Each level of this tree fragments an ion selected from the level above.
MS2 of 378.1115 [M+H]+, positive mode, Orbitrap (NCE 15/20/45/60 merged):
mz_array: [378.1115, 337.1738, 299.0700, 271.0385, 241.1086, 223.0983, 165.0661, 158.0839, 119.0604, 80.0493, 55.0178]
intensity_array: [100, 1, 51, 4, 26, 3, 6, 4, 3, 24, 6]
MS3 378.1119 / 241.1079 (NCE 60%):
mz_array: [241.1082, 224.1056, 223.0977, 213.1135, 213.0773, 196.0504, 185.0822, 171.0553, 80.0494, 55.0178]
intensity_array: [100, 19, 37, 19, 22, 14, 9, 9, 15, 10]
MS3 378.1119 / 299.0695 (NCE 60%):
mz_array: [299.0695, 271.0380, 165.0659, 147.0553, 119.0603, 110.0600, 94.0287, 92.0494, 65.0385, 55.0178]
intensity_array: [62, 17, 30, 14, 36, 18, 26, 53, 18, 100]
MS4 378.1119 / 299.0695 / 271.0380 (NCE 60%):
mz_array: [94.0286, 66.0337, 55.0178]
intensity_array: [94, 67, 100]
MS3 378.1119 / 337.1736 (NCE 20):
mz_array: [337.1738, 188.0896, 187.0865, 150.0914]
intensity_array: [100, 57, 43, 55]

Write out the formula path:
C20H17ClN5O+, minus C7H4ClN gives C13H13N4O+
C20H17ClN5O+, minus C5H5N gives C15H12ClN4O+, minus C2H4 gives C13H8ClN4O+
Formula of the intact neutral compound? C20H16ClN5O
Enter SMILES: O=C1CCCC2=C1C(c1ccccc1Cl)N1NC(c3ccncc3)=NC1=N2
